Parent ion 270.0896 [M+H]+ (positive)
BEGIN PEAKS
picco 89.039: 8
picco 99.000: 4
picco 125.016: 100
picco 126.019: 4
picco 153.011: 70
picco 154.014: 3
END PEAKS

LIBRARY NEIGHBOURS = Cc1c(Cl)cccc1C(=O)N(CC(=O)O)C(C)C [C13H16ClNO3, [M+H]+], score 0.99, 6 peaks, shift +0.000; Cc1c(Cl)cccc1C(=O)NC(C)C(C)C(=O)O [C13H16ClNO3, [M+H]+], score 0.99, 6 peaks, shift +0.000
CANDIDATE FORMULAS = C8H13F2N3O5 (0.0 ppm), C12H8FN7 (-0.7 ppm), C6H16ClN7OS (-0.9 ppm), C13H16ClNO3 (+1.7 ppm), C9H9F2N7O (-5.0 ppm); 24 CHNOPSFCl formulas within 10 ppm
FORMULA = C13H16ClNO3
DIAGNOSTIC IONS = 125.016 = chlorobenzyl
SMILES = C(=O)(O)C(CC)N(C)C(=O)c1cccc(Cl)c1C
NAME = 2-[1-(3-chloro-2-methylphenyl)-N-methylformamido]butanoic acid
INSTRUMENT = Bruker timsTOF Pro 2
COLLISION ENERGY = 40 eV
CCS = 156.8
